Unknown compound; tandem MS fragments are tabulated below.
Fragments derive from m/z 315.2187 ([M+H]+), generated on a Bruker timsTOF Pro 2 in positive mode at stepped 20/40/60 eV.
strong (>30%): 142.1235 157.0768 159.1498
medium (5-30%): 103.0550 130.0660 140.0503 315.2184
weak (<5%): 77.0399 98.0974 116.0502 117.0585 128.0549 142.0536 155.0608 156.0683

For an [M+H]+ ion, the uncharged species has mass 315.2187 - 1.0073 = 314.2114 Da.
We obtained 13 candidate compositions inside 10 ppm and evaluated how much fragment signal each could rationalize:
C15H27FN4O2 -1.2 ppm, 53%
C18H26N4O +2.4 ppm, 99%
C16H31N2O2P -2.8 ppm, 53%
C8H24F2N10O +3.7 ppm, 84%
C11H23FN10 +7.3 ppm, 57%
Preferred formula C18H26N4O -- +2.4 ppm, RDBE 8, strongest fragment support.
Given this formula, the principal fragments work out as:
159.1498 C8H19N2O+, loss of C10H8N2
157.0768 C10H9N2+, loss of C8H18N2O
142.1235 C8H16NO+, loss of C10H11N3
140.0503 C10H6N+, loss of C8H21N3O
98.0974 C6H12N+, loss of C12H15N3O
Fragment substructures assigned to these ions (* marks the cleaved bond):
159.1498 *NCC1CCN(CCO)CC1
157.0768 *Cc1c[nH]nc1-c1ccccc1
142.1235 *CC1CCN(CCO)CC1
The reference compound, OCCN1CCC(CNCc2c[nH]nc2-c2ccccc2)CC1, has the formula C18H26N4O.
